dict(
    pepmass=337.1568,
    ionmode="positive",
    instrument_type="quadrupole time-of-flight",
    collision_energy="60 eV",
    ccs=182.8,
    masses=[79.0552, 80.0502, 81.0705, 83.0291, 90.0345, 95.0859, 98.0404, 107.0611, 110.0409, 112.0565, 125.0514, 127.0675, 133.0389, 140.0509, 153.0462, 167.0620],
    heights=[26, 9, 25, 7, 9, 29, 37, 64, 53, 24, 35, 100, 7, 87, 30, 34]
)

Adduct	[M+H]+
Neutral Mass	336.1485
Precursor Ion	C17H22FN2O4+
Formula	C17H21FN2O4
Smiles	CC(=O)Nc1cc(NC(=O)CC2(C(=O)O)CCCCC2)ccc1F
Name	1-{[(3-acetamido-4-fluorophenyl)carbamoyl]methyl}cyclohexane-1-carboxylic acid
